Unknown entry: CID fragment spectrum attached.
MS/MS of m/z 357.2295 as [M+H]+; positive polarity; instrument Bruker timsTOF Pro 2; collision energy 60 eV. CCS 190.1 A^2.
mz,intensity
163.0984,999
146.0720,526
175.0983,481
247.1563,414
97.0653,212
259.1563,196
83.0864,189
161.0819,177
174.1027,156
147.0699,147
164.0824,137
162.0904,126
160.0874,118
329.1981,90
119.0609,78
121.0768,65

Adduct [M+H]+ -> M = 357.2295 - 1.0073 = 356.2222 Da
For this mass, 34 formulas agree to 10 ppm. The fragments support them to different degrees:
C13H28N10S +0.9 ppm, 90%
C18H33N2O3P -1.8 ppm, 86%
C20H28N4O2 +2.8 ppm, 100%
C13H25FN10O +7.1 ppm, 100%
C18H27F3N4 +9.7 ppm, 91%
Candidate C20H28N4O2 preferred (+2.8 ppm, RDBE 9); candidates such as C13H25FN10O achieve the same coverage only with more heteroatom kinds.
So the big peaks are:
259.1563 C14H19N4O+, loss of C6H10O
247.1563 C13H19N4O+, loss of C7H10O
175.0983 C9H11N4+, loss of C11H18O2
163.0984 C8H11N4+, loss of C12H18O2
146.0720 C8H8N3+, loss of C12H21NO2
97.0653 C6H9O+, loss of C14H20N4O
83.0864 C6H11+, loss of C14H18N4O2
Q: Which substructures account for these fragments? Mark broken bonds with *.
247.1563 *Nc1ncnc2c1c(C)c(C)n2CC1CCCO1
175.0983 *Cn1c(C)c(C)c2c(N*)ncnc21
163.0984 *Nc1ncnc2c1c(C)c(C)n2*
146.0720 *c1ncnc2c1c(C)c(C)n2*
The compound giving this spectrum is N-{5,6-dimethyl-7-[(oxolan-2-yl)methyl]-7H-pyrrolo[2,3-d]pyrimidin-4-yl}-1-ethylcyclobutane-1-carboxamide, C20H28N4O2, SMILES CCC1(C(=O)Nc2ncnc3c2c(C)c(C)n3CC2CCCO2)CCC1.
